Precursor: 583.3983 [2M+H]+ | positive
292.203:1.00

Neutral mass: 291.1947
Which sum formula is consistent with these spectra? C16H25N3O2
Fragment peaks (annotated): 292.203 C16H26N3O2+
MS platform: Bruker timsTOF Pro 2
Energy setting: 20 eV
Collision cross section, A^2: 254.7
